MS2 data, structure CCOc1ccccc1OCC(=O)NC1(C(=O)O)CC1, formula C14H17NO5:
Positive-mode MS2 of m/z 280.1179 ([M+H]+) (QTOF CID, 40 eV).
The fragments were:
MZ|Intensity
77.0395|0.53
91.0550|0.32
93.0339|0.53
95.0496|0.99
97.0529|0.38
109.0289|1.00
110.0368|0.58
121.0290|0.27
121.0659|0.37
122.0361|0.82
123.0445|0.67
151.0751|0.42
